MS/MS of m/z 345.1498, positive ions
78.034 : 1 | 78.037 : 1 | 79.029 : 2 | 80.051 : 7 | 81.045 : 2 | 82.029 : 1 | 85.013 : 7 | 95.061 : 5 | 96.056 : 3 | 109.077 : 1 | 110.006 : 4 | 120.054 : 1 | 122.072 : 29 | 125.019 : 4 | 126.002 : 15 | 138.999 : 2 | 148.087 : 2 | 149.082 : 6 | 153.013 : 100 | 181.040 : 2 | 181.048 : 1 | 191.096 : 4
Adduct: [M+H]+
Candidate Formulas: C16H20N6OS (+1.7 ppm), C12H28N2O5S2 (-4.2 ppm), C14H30FO2PS2 (+4.8 ppm); 67 CHNOPSFCl formulas within 10 ppm
Formula: C16H20N6OS
Smiles: C1CCC1c1csc(NC(=O)N2CCN(c3ncccn3)CC2)n1
Instrument: Bruker timsTOF Pro 2
Collision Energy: 60 eV
Ccs: 273.5
